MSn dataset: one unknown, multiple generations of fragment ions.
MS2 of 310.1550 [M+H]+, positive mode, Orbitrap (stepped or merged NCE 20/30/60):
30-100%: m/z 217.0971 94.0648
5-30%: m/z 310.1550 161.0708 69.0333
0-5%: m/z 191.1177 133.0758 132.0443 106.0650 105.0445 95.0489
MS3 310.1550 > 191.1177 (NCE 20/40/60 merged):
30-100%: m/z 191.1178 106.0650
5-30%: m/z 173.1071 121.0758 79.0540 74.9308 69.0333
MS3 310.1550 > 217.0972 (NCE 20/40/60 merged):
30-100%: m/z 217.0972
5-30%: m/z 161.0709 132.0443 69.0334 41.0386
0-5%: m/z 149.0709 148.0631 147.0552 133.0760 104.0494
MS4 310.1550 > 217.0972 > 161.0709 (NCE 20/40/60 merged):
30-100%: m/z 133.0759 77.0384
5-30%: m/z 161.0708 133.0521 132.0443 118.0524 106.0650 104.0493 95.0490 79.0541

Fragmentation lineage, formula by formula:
C18H20N3O2+ -(C7H5NO)-> C11H15N2O+
C18H20N3O2+ -(C6H7N)-> C12H13N2O2+ -(C3H4O)-> C9H9N2O+
Which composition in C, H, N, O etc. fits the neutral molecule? C18H19N3O2. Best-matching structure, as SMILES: Cc1ccc(NC(=O)Nc2ccccc2)cc1N1CCCC1=O.
